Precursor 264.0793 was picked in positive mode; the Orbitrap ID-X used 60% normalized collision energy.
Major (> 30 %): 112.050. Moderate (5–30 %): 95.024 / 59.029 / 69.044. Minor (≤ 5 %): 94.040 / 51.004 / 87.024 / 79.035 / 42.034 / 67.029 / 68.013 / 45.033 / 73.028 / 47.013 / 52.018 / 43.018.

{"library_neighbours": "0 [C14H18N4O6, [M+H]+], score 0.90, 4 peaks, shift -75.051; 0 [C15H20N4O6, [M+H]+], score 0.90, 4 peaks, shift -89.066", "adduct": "[M+H]+", "candidate_formulas": "C9H11F2N3O4 (+1.0 ppm), C6H16Cl2FN5O (+1.6 ppm), C5H16ClFN5O2P (+2.3 ppm), C14H14ClNO2 (+2.7 ppm); 13 CHNOPSFCl formulas within 5 ppm", "formula": "C9H11F2N3O4", "precursor_ion": "C9H12F2N3O4+", "rdbe": "5", "smiles": "Nc1ccn(C2OC(CO)C(O)C2(F)F)c(=O)n1", "name": "gemcitabine", "main_family": "Trichocomaceae"}
